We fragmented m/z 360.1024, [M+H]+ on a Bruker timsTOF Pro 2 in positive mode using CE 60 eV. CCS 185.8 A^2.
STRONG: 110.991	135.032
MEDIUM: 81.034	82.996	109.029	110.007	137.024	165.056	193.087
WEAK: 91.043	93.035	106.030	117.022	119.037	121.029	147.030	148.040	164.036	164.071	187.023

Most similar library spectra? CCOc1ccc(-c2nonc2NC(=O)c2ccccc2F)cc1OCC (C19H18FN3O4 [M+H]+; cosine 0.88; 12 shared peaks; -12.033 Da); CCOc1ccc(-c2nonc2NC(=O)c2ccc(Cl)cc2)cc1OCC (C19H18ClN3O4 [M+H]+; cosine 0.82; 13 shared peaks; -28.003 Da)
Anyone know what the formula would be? C17H17N3O4S
Q: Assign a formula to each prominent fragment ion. 110.991 C5H3OS+, 110.007 C5H4NS+, 82.996 C4H3S+
Deduced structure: CCOc1ccc(-c2nonc2NC(=O)c2cccs2)cc1OCC
Assigned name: N-[4-(3,4-diethoxyphenyl)-1,2,5-oxadiazol-3-yl]thiophene-2-carboxamide
